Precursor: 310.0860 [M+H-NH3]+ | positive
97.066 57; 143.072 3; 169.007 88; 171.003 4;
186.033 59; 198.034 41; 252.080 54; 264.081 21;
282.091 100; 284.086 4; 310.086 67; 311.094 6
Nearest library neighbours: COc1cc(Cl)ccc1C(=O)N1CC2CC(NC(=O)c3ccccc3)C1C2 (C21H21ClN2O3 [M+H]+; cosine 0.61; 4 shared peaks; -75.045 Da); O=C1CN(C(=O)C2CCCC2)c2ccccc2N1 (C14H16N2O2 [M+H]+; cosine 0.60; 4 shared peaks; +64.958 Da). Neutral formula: C13H18N4O4S. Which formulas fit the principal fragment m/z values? 282.091 C12H16N3O3S+, 252.080 C11H14N3O2S+, 186.033 C6H8N3O2S+, 169.007 C6H5N2O2S+, 97.066 C6H9O+. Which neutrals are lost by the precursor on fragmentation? CO (carbon monoxide) to 282.091. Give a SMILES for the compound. CC(=O)Nc1nc(C(=O)NCC2(C(N)=O)CCOCC2)cs1. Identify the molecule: N-[(4-carbamoyloxan-4-yl)methyl]-2-acetamido-1,3-thiazole-4-carboxamide. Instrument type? Bruker timsTOF Pro 2. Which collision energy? 20 eV. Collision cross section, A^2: 169.4.
